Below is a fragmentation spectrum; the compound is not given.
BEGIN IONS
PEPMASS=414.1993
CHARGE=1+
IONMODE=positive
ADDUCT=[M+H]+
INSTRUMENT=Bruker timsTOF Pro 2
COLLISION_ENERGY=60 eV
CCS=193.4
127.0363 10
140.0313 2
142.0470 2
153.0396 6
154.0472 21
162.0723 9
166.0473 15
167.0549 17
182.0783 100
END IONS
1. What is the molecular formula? C23H25F2N3O2
2. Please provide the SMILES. O=C(Nc1ccccc1)C1CCN(C(=O)CN2CCCc3cc(F)cc(F)c32)CC1
